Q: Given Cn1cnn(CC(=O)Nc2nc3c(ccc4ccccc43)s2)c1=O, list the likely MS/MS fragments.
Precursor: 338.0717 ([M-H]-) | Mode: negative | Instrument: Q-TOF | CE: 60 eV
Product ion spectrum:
strong (>30%): 98.0361 [C3H4N3O-] 184.0227 [C11H6NS-] 198.0254 [C11H6N2S-] 199.0313
medium (5-30%): 171.0128 200.0391
weak (<5%): 172.0206 200.0433
CCS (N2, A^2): 181.1
